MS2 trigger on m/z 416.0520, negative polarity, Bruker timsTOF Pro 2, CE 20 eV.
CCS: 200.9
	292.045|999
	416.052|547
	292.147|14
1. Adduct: [M-H]-
2. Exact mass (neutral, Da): 417.0584
3. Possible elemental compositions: C9H17ClF5N7S2 (-0.7 ppm), C16H20ClN3O4S2 (+2.2 ppm), C13H15F4N3O6S (-6.0 ppm), C12H16N7O6PS (-6.6 ppm); 250 CHNOPSFCl formulas within 10 ppm
4. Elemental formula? C16H20ClN3O4S2
5. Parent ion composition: C16H19ClN3O4S2-
6. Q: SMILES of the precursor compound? CON(C)S(=O)(=O)c1cc(C(=O)Nc2nc(C(C)(C)C)cs2)ccc1Cl
7. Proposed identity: N-(4-tert-butyl-1,3-thiazol-2-yl)-4-chloro-3-[methoxy(methyl)sulfamoyl]benzamide
